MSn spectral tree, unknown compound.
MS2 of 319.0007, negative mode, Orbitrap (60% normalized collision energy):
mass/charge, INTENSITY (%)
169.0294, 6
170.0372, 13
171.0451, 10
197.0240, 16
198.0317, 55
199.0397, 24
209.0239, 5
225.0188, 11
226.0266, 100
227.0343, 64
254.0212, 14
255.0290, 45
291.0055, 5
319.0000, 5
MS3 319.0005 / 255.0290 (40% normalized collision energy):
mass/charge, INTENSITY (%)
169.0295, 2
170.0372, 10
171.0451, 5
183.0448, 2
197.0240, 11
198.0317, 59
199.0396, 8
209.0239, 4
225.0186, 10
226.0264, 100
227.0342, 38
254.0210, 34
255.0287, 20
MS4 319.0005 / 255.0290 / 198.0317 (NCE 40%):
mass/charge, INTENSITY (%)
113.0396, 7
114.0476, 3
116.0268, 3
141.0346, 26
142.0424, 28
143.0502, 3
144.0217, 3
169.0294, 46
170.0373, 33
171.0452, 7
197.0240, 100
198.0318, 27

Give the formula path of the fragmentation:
C15H8ClO6-, minus CHClO gives C14H7O5-
Adduct	[M-H]-
Formula	C15H9ClO6
Class	Anthracenes / Anthraquinones
Smiles	O=C1c2cc(CO)cc(O)c2C(=O)c2c1cc(O)c(Cl)c2O
